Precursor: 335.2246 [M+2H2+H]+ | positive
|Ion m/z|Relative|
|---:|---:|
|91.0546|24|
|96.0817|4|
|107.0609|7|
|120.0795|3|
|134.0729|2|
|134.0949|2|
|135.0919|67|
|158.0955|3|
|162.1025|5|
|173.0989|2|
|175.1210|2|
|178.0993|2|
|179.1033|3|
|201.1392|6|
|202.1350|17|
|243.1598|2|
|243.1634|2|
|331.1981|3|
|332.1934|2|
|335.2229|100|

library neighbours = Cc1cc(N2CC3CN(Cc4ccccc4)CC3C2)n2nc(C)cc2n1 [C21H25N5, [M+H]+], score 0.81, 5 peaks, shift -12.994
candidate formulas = C18H23FN4O (+1.3 ppm), C19H32Cl2 (-6.3 ppm), C13H29F2N2O3P (-7.2 ppm), C15H27FN4OS (-8.9 ppm); 30 CHNOPSFCl formulas within 10 ppm
formula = C18H23FN4O
fragments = 179.1033 C9H13N3O+; 162.1025 C9H12N3+; 135.0919 C8H11N2+; 107.0609 C6H7N2+; 91.0546 C7H7+
groups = urea, benzene ring, pyridine, aryl fluoride
smiles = c1c(CNC(=O)N(C)C(C)c2ccccc2F)ccnc1N(C)C
instrument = Bruker timsTOF Pro 2
collision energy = stepped 20/40/60 eV
ccs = 176.6
